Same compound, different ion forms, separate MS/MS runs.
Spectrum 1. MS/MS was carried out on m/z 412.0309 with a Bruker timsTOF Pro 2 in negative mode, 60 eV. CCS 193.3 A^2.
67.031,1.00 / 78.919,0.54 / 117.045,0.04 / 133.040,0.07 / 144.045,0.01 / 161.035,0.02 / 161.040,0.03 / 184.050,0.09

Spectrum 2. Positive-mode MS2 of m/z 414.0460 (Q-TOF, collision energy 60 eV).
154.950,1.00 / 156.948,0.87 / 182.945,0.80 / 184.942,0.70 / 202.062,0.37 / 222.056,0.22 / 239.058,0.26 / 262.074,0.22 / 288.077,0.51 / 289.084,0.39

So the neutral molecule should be 413.0382 from 412.0309 as [M-H]-; 413.0387 from 414.0460 as [M+H]+.
{"formula": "C19H16BrN3O3", "fragments": "from the [M-H]- precursor, 184.050 C10H6N3O-, 78.919 Br-, 67.031 C3H3N2-", "smiles": "CCOC(=O)c1ccc(-n2ccnc2)c(NC(=O)c2cccc(Br)c2)c1"}
